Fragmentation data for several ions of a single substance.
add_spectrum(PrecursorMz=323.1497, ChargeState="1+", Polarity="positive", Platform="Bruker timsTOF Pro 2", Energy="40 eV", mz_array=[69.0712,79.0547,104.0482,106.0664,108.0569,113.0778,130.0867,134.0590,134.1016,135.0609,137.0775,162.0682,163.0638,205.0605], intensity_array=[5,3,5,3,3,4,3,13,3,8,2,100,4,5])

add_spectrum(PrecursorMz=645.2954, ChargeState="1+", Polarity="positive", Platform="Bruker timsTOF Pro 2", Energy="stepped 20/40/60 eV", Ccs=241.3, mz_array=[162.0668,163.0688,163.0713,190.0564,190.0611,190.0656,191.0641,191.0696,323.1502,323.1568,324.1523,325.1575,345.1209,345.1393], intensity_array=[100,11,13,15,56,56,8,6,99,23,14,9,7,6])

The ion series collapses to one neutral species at 322.1424 from 323.1497 as [M+H]+, 322.1441 from 645.2954 as [2M+H]+.
1. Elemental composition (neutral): C18H18N4O2
2. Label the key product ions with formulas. from the [2M+H]+ precursor, 323.1502 C18H19N4O2+; 190.0611 C9H8N3O2+; 162.0668 C8H8N3O+
3. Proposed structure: Cc1[nH]c2ccnn2c(=O)c1CC(=O)Nc1ccc2c(c1)CCC2
